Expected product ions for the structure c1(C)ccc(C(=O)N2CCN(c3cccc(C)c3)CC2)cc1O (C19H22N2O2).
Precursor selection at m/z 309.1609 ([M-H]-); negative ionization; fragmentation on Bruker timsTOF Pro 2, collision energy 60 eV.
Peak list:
[105.034, 0.066] (C7H5O-)
[106.043, 1.000] (C7H6O-)
[106.067, 0.144] (C7H8N-)
[107.051, 0.563] (C7H7O-)
[132.047, 0.208] (C8H6NO-)
[132.081, 0.033] (C9H10N-)
[133.065, 0.087]
[135.044, 0.043] (C8H7O2-)
[149.061, 0.074] (C9H9O2-)
[160.040, 0.275] (C9H6NO2-)
[162.057, 0.025] (C9H8NO2-)
[173.047, 0.070] (C10H7NO2-)
[176.070, 0.046] (C10H10NO2-)
[188.069, 0.030]
CCS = 189.0
